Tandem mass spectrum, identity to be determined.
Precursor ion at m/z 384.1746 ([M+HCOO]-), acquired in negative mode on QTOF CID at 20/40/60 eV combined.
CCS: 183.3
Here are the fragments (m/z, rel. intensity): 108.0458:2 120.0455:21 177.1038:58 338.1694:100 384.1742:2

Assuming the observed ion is [M+HCOO]-, M is 384.1746 - 44.9982 = 339.1764 Da.
32 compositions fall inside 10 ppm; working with C17H23F2N3O2 (+1.7 ppm; RDBE 7).
Fragment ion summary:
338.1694 C17H22F2N3O2-, loss of formic acid from the adduct (CH2O2)
177.1038 C10H13N2O-, loss of C8H11F2NO3
120.0455 C7H6NO-, loss of C11H18F2N2O3
Fragments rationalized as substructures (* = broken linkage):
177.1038 *N1CCN(c2cccc(O)c2)CC1
The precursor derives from N-(3,3-difluorocyclohexyl)-4-(3-hydroxyphenyl)piperazine-1-carboxamide (C17H23F2N3O2), SMILES O=C(NC1CCCC(F)(F)C1)N1CCN(c2cccc(O)c2)CC1.
